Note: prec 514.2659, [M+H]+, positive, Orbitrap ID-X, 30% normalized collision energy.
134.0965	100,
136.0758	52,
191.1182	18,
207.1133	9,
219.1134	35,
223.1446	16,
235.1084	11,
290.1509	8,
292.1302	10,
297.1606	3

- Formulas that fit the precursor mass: C26H35N5O6 (-0.2 ppm), C19H41ClN7O5P (-1.8 ppm), C34H37ClFN (-2.4 ppm), C27H36FN5O2S (+2.4 ppm), C19H32F5N9O2 (-2.5 ppm); 98 CHNOPSFCl formulas within 5 ppm
- Candidate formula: C26H35N5O6
- Which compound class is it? Amino acids, peptides, and analogues
- So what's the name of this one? DAMGO
- Identify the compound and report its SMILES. CC(NC(=O)C(N)Cc1ccc(O)cc1)C(=O)NCC(=O)N(C)C(Cc1ccccc1)C(=O)NCCO
